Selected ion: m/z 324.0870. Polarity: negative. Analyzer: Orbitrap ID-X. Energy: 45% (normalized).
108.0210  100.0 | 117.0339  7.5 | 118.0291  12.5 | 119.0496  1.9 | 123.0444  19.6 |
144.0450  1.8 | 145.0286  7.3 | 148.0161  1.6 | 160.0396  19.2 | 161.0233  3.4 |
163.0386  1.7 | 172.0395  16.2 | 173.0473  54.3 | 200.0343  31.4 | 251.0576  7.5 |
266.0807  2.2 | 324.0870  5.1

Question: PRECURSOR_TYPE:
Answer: [M-H]-
Question: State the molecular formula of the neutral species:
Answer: C18H15NO5
Question: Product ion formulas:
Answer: 200.0343 C11H6NO3-; 173.0473 C10H7NO2-; 108.0210 C6H4O2-
Question: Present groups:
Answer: amide; methoxy; benzene ring
Question: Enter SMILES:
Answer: COc1ccc(OCC(=O)Nc2cc(=O)oc3ccccc23)cc1
Question: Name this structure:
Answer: 2-(4-methoxyphenoxy)-N-(2-oxo-2H-chromen-4-yl)acetamide
